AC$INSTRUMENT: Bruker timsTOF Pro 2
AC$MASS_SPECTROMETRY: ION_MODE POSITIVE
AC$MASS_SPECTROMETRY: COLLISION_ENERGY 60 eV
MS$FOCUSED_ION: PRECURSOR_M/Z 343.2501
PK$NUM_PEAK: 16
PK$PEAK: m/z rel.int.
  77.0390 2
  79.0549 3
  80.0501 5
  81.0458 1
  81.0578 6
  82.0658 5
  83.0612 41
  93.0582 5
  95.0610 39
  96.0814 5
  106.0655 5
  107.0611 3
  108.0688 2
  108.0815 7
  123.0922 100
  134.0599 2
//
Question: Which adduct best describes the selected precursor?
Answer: [M+H]+
Question: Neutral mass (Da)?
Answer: 342.2420
Question: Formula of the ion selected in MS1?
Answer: C20H31N4O+
Question: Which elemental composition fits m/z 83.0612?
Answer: C4H7N2+
Question: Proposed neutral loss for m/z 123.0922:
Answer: C13H20N2O
Question: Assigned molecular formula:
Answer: C20H30N4O
Question: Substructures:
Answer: amide, aniline nitrogen, benzene ring, pyrazole
Question: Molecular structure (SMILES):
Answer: Cc1c(NC(C)C(C)C)cccc1C(=O)NC(C)(C)c1cnn(C)c1
